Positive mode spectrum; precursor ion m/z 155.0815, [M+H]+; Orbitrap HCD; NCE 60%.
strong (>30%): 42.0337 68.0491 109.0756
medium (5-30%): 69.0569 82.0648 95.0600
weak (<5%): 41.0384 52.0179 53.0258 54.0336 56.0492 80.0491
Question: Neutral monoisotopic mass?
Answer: 154.0742
Question: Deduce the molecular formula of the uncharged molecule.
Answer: C7H10N2O2
Question: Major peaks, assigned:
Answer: 109.0756 C6H9N2+, 95.0600 C5H7N2+
Question: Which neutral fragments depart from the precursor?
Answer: CH2O2 (formic acid (or H2O + CO)) to 109.0756; C2H4O2 (acetic acid) to 95.0600
Question: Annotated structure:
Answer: Cc1nn(C)cc1CC(=O)O
